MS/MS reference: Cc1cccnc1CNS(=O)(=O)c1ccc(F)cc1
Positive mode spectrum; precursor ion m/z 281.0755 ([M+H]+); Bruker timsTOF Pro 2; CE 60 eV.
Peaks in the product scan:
75.023 31 C6H3+
77.039 100 C6H5+
78.034 13 C5H4N+
79.054 45 C6H7+
93.057 18 C6H7N+
94.065 20 C6H8N+
95.029 60 C6H4F+
106.065 52 C7H8N+
